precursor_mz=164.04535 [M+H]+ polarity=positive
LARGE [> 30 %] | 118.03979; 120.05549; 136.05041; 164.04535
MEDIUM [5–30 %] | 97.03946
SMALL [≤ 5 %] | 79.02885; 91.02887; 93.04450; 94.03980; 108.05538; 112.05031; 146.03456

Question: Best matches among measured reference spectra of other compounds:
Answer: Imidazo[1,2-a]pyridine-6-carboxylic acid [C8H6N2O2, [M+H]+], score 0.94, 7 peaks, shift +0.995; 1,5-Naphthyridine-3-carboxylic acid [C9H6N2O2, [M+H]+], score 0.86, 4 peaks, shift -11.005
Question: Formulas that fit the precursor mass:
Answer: C7H5N3O2 (-0.6 ppm)
Question: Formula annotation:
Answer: C7H5N3O2
Question: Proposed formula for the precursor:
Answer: C7H6N3O2+
Question: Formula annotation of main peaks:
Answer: 136.05041 C6H6N3O+, 120.05549 C6H6N3+, 118.03979 C6H4N3+
Question: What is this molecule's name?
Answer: IMIDAZO[1,2-A]PYRIMIDINE-6-CARBOXYLIC ACID
Question: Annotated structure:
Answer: O=C(O)c1cnc2nccn2c1
Question: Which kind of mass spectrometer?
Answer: Orbitrap ID-X
Question: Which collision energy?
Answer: NCE 45%
